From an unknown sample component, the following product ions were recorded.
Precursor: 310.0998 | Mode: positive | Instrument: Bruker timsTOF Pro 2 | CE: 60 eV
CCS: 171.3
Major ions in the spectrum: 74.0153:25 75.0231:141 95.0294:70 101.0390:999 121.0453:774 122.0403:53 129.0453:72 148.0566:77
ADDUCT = [M+H]+
FORMULA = C17H12FN3O2
SMILES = Cc1ccn(Cc2coc(-c3cccc(F)c3)n2)c(=O)c1C#N
